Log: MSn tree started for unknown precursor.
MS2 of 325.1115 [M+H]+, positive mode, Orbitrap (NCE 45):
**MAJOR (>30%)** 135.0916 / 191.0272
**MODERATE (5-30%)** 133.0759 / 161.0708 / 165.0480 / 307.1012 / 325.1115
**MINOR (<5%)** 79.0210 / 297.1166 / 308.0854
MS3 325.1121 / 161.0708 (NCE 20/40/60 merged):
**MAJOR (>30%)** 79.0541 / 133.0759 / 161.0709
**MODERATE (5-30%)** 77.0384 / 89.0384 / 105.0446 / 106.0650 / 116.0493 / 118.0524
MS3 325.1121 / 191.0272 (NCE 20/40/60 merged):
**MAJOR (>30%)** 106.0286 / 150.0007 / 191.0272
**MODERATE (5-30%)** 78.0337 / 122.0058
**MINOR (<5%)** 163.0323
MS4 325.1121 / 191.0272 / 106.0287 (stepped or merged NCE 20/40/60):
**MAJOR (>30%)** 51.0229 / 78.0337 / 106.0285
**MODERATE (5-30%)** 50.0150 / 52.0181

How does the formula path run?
C17H17N4OS+, minus C8H8N2S gives C9H9N2O+
C17H17N4OS+, minus C8H10N2 gives C9H7N2OS+
Formula: C17H16N4OS
Smiles: Cc1nc2cc(NC(=O)c3ncnc4c3CCCC4)ccc2s1
